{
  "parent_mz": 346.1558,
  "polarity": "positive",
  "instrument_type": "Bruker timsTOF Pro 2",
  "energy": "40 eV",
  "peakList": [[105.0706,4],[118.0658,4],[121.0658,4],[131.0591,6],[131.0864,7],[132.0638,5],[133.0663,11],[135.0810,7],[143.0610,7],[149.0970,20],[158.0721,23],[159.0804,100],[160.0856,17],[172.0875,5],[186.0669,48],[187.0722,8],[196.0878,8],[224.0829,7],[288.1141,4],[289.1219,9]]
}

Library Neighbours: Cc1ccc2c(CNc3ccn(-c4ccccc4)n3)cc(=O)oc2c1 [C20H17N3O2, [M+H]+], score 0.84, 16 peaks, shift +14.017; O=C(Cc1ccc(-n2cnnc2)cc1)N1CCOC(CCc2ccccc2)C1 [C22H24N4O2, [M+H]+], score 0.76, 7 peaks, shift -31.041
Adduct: [M+H]+
Candidate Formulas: C16H22F3N3S (-0.4 ppm), C21H19N3O2 (+2.3 ppm), C18H20F5N (-8.9 ppm); 59 CHNOPSFCl formulas within 10 ppm
Formula: C21H19N3O2
Name: 7-ethyl-4-{[(1-phenyl-1H-pyrazol-3-yl)amino]methyl}-2H-chromen-2-one
Smiles: CCc1ccc2c(CNc3ccn(-c4ccccc4)n3)cc(=O)oc2c1
